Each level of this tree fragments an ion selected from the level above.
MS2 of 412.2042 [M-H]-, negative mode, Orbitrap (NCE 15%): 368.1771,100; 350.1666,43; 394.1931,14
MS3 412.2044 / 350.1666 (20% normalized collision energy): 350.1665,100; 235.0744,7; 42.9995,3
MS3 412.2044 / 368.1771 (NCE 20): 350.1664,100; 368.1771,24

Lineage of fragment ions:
C21H27BN3O5-, minus C2H6O2 gives C19H21BN3O3-
C21H27BN3O5-, minus C2H4O gives C19H23BN3O4-
Provide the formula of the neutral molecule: C21H28BN3O5
Based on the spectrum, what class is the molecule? Carboxylic acids and derivatives / Amino acids, peptides, and analogues
Translate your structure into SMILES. CC(C)CC(NC(=O)C(NC(=O)c1cccc(-c2ccccc2)n1)C(C)O)B(O)O
What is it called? Delanzomib
